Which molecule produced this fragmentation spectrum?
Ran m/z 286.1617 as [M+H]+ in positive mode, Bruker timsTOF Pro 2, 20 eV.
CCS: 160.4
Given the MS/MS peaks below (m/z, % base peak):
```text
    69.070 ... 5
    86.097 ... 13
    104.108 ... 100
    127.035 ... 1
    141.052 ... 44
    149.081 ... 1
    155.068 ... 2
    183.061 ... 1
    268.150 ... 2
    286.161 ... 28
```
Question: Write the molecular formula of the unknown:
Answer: C15H21F2NO2
Question: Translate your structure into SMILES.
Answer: CC(CC(=O)NC(CO)C(C)C)c1ccc(F)cc1F
